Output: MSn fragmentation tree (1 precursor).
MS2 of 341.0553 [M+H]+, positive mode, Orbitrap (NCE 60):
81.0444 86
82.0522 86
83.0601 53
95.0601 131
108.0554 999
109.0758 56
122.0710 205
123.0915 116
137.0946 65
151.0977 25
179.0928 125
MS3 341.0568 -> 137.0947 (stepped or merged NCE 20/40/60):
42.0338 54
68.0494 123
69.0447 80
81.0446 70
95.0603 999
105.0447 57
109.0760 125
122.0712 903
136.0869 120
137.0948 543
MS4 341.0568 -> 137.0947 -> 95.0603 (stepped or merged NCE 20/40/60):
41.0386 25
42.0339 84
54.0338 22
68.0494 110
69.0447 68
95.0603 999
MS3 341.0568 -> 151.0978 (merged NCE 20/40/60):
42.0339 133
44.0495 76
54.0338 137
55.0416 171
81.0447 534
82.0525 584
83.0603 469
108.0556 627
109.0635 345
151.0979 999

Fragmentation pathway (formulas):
C14H15Cl2N4O2+ -(C7H4Cl2O2)-> C7H11N4+
- What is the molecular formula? C14H14Cl2N4O2
- Common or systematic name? 2-(2,5-dichlorophenoxy)-N'-[(E)-(1-methyl-1H-pyrazol-5-yl)methylidene]propanehydrazide
- Top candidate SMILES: CC(Oc1cc(Cl)ccc1Cl)C(=O)NN=Cc1ccnn1C
